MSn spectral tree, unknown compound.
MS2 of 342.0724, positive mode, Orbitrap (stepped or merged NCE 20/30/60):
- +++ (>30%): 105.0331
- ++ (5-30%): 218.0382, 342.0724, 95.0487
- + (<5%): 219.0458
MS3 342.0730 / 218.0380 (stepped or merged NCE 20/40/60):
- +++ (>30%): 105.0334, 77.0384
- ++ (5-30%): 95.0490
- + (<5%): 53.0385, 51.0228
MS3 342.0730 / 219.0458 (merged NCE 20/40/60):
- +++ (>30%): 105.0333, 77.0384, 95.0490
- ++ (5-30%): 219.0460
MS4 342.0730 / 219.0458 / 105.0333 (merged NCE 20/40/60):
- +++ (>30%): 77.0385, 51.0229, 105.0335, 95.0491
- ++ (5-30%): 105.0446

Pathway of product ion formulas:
C17H16N3OS2+, minus C7H8S gives C10H8N3OS+
C17H16N3OS2+, minus C7H7S gives C10H9N3OS+, minus C3H4N3S gives C7H5O+
ADDUCT: [M+H]+
FORMULA: C17H15N3OS2
SMILES: Cc1ccc(SCc2nnc(NC(=O)c3ccccc3)s2)cc1
